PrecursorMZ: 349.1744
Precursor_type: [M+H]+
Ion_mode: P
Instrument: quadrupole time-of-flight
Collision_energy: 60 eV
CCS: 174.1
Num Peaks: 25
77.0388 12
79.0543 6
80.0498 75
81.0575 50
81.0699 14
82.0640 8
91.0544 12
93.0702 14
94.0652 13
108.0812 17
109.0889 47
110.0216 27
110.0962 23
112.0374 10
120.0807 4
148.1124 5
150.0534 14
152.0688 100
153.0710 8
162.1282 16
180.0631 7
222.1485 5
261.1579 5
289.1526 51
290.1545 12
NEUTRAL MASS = 348.1661
PRECURSOR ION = C16H24F3N2O3+
FRAGMENTS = 289.1526 C14H20F3N2O+; 152.0688 C6H9F3N+; 110.0962 C7H12N+; 110.0216 C3H3F3N+; 109.0889 C7H11N+; 108.0812 C7H10N+; 81.0575 C5H7N+; 80.0498 C5H6N+
FORMULA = C16H23F3N2O3
RDBE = 5
GROUPS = ester, lactam, methoxy, tertiary amine, pyrrolidine, trifluoromethyl
SMILES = COC(=O)C1C2CCCC2CN1C1CCCN(CC(F)(F)F)C1=O
NAME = methyl 2-[2-oxo-1-(2,2,2-trifluoroethyl)piperidin-3-yl]-octahydrocyclopenta[c]pyrrole-1-carboxylate
